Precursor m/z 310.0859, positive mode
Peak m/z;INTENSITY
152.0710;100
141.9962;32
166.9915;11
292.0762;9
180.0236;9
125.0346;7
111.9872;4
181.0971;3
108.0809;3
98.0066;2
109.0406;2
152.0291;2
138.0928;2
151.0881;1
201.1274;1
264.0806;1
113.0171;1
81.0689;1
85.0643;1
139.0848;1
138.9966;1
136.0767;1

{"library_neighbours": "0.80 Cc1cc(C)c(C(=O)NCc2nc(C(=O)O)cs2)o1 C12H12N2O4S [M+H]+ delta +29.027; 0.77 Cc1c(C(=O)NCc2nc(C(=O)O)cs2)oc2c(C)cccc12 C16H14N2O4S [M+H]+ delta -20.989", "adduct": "[M+H]+", "formula": "C13H15N3O4S", "precursor_ion": "C13H16N3O4S+", "smiles": "N(Cc1nc(C(=O)O)cs1)C(=O)c1cc(C(C)(C)C)on1", "name": "2-{[(5-tert-butyl-1,2-oxazol-3-yl)formamido]methyl}-1,3-thiazole-4-carboxylic acid", "instrument": "Bruker timsTOF Pro 2", "collision_energy": "40 eV", "ccs": "177.2"}
